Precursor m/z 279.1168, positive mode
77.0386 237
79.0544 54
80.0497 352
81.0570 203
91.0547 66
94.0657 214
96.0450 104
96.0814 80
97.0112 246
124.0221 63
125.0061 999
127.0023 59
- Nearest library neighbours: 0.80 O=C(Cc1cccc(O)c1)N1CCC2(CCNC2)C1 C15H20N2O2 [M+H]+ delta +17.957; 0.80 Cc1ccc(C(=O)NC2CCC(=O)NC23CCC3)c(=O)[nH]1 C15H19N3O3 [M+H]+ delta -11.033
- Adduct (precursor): [M+H]+
- Formulas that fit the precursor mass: C22H14 (-0.1 ppm), C12H12F2N6 (+1.3 ppm), C14H18N2O2S (+2.2 ppm), C11H16F2N2O4 (+6.1 ppm), C11H22N2O2S2 (-9.9 ppm); 28 CHNOPSFCl formulas within 10 ppm
- What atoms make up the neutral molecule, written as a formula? C14H18N2O2S
- What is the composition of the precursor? C14H19N2O2S+
- Structure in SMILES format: Cc1noc(C)c1C(CC)NC(=O)c1ccc(C)s1
- Common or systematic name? N-[1-(3,5-dimethyl-1,2-oxazol-4-yl)propyl]-5-methylthiophene-2-carboxamide
- MS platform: Bruker timsTOF Pro 2
- Energy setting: 60 eV
- CCS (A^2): 166.9
